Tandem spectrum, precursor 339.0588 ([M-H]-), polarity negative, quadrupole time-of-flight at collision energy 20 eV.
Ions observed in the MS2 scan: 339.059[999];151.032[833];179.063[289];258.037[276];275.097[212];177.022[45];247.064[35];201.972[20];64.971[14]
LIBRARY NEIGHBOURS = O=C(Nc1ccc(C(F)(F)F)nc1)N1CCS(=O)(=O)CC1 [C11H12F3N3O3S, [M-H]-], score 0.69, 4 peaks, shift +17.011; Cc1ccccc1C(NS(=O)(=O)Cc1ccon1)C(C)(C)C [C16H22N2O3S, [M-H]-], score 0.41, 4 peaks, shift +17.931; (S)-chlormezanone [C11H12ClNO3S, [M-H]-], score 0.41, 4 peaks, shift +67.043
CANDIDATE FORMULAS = C15H14ClF5O (+2.2 ppm), C15H17ClN2O3S (+3.6 ppm), C13H14ClFN6S (-3.7 ppm), C9H17F4N2O3PS (+8.0 ppm), C12H19Cl2FN4S (-9.0 ppm); 116 CHNOPSFCl formulas within 10 ppm
FORMULA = C15H17ClN2O3S
FRAGMENTS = 258.037 C11H13ClNO2S-; 179.063 C11H12Cl-; 151.032 C9H8Cl-
GROUPS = sulfonamide; benzene ring; aryl chloride
SMILES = n1occc1CS(=O)(=O)NC(c1ccc(Cl)cc1)C1CCC1
NAME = N-[(4-chlorophenyl)(cyclobutyl)methyl]-1-(1,2-oxazol-3-yl)methanesulfonamide
